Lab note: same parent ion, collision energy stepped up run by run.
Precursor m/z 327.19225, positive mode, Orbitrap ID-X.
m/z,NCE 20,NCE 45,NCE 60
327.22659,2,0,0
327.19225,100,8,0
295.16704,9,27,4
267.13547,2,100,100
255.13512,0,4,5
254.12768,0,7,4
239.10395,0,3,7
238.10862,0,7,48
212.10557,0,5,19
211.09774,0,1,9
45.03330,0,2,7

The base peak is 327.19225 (C17H23N6O+) when the collision energy is low and 267.13547 (C14H15N6+) when it is high.
{"adduct": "[M+H]+", "formula": "C17H22N6O", "smiles": "COCCCNc1nc(Nc2ccccc2C)c2cnn(C)c2n1"}
